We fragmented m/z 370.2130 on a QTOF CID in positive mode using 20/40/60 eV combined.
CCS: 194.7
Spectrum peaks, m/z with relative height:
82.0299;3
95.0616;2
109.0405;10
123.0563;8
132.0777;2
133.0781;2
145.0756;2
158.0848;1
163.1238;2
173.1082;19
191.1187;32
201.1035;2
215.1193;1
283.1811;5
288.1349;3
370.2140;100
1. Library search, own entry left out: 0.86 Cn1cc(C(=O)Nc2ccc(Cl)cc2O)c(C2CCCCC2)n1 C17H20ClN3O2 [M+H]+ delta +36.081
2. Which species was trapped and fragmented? [M+H]+
3. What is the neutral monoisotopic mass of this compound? 369.2052
4. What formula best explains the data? C21H27N3O3
5. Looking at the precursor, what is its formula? C21H28N3O3+
6. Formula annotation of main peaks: 191.1187 C11H15N2O+, 173.1082 C11H13N2+, 109.0405 C5H5N2O+
7. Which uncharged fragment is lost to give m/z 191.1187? C10H13NO2
8. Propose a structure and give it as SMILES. Cn1cc(C(=O)N2CCOC(c3cccc(O)c3)C2)c(C2CCCCC2)n1
